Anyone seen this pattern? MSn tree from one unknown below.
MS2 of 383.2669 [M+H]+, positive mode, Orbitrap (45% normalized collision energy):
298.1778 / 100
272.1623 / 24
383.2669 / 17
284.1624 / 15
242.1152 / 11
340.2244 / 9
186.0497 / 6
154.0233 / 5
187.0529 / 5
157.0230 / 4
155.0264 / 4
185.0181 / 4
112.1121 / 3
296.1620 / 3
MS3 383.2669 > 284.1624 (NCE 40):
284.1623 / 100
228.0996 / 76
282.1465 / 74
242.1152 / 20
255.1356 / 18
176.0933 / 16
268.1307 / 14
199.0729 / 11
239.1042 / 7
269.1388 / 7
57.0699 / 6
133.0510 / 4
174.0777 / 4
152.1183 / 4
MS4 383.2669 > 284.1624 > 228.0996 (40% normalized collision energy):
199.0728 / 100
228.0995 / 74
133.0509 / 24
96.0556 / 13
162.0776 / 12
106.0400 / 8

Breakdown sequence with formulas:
C20H31N8+ -(C6H13N)-> C14H18N7+ -(C4H8)-> C10H10N7+
{"formula": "C20H30N8", "smiles": "CC(C)C1CN(c2nc(Nc3cc(C(C)(C)C)[nH]n3)c3cc[nH]c3n2)CCN1", "name": "spastazoline"}
